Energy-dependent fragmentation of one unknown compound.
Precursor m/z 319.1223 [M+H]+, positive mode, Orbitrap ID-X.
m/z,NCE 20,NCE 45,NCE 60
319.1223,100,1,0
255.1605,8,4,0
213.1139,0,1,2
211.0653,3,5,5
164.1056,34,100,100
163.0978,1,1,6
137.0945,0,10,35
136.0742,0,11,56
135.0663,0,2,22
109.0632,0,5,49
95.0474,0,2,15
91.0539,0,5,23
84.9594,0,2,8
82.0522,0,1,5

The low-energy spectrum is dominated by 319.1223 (C15H19N4O2S+), the high-energy spectrum by 164.1056 (C8H12N4+).
1. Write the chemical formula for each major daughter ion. 164.1056 C8H12N4+, 137.0945 C7H11N3+, 136.0742 C6H8N4+, 135.0663 C6H7N4+, 109.0632 C5H7N3+, 95.0474 C4H5N3+, 91.0539 C7H7+
2. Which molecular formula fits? C15H18N4O2S
3. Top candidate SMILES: O=S(=O)(Cc1ccccc1)Nc1cnc(N2CCCC2)nc1
